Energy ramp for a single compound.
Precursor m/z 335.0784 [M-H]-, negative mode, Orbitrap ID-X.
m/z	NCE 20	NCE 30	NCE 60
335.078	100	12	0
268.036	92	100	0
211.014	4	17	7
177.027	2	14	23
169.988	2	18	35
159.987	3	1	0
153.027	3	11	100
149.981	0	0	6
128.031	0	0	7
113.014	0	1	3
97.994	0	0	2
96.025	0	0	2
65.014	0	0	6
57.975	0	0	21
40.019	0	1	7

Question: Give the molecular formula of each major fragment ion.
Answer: 211.014 C9H5F2N2S-
Question: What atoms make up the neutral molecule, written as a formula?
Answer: C15H14F2N4OS
Question: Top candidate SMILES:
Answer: c1(Nc2cc(F)cc(F)c2)nc(C(=O)N(C)CC(C)C#N)cs1
